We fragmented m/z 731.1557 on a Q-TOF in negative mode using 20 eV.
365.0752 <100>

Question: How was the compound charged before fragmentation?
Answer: [2M-H]-
Question: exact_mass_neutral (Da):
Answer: 366.0820
Question: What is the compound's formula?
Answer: C15H18N4O3S2
